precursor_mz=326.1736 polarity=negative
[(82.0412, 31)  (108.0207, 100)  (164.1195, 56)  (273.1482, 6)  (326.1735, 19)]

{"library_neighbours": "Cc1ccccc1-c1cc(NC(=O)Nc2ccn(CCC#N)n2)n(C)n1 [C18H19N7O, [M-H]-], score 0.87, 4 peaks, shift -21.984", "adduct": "[M-H]-", "candidate_formulas": "C16H21N7O (+0.4 ppm), C15H25N3O5 (+4.4 ppm), C11H27FN5O3P (-8.2 ppm); 29 CHNOPSFCl formulas within 10 ppm", "formula": "C16H21N7O", "fragments": "273.1482 C13H17N6O-, 164.1195 C9H14N3-, 108.0207 C4H2N3O-, 82.0412 C3H4N3-", "smiles": "n1c(C2CCCC2)cc(NC(=O)Nc2ccn(CCC#N)n2)n1C", "instrument": "Bruker timsTOF Pro 2", "collision_energy": "20 eV", "ccs": "205.8"}
